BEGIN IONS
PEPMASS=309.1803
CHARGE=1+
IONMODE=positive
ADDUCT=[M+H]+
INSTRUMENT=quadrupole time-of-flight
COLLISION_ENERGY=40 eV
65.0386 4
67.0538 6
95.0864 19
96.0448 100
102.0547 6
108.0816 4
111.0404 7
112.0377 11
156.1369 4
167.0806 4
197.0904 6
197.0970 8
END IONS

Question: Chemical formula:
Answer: C16H24N2O4
Question: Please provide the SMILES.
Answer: Cc1cc(COCC(=O)N2CCOCC23CCCCC3)no1
